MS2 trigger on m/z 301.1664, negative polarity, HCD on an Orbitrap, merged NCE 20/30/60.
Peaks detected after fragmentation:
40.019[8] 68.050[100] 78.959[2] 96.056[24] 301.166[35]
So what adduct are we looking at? [M-H]-
Candidate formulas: C16H22N4O2 (-2.0 ppm), C11H22F4N4O (+2.3 ppm), C15H26O6 (+2.4 ppm), C9H22N10S (-4.3 ppm); 9 CHNOPSFCl formulas within 5 ppm
Give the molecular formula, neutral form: C16H22N4O2
Substructures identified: amide, benzene ring
Proposed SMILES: CCn1nncc1C(=O)NC(C)c1ccc(OC(C)C)cc1
Best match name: 1-ethyl-N-{1-[4-(propan-2-yloxy)phenyl]ethyl}-1H-1,2,3-triazole-5-carboxamide
